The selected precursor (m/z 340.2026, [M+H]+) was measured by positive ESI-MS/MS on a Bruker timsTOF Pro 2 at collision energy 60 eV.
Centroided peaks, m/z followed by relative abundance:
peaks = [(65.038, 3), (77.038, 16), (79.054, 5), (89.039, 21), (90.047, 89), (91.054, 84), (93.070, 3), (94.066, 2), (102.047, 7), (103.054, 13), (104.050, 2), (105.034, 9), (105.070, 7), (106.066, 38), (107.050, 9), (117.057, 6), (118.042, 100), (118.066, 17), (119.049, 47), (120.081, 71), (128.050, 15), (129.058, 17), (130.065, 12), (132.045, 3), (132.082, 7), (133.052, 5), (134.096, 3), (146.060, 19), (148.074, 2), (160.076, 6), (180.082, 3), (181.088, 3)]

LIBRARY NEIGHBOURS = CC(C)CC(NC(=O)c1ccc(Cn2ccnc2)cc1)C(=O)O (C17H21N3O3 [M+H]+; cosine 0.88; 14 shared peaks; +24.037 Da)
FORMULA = C20H25N3O2
DIAGNOSTIC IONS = 91.054 = benzyl/tropylium, 77.038 = phenyl
NAME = 2-({4-[(dimethylamino)methyl]phenyl}formamido)-N-(2-ethylphenyl)acetamide
SMILES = CCc1ccccc1NC(=O)CNC(=O)c1ccc(CN(C)C)cc1
